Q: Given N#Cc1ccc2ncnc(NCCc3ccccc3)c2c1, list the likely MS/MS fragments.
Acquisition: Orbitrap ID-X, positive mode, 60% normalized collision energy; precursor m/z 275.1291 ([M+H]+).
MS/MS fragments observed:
105.0697=100
79.0540=23
103.0541=16
95.0489=7
171.0668=6
77.0384=4
183.0670=3
154.0400=2
